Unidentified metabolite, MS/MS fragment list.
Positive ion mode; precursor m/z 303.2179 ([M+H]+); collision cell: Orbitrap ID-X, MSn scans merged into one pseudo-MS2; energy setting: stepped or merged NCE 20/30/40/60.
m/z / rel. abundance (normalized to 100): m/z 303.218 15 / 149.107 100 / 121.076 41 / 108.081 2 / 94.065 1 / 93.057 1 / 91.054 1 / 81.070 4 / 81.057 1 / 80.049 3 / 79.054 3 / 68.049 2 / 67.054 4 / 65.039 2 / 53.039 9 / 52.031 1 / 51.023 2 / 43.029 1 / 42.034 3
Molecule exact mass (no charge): 302.2107
Precursor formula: C17H27N4O+
Major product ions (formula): 149.107 C9H13N2+; 121.076 C7H9N2+; 67.054 C5H7+; 53.039 C4H5+; 42.034 C2H4N+
m/z 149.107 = C9H13N2+
Loss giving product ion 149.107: C8H14N2O
Top-ranked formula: C17H26N4O
Total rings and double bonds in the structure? 7
Which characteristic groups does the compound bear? amide, tertiary amine, piperazine, pyrazole
Structure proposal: Cn1nc2c(c1CN1CCN(C(=O)C3CC3)CC1)CCCC2
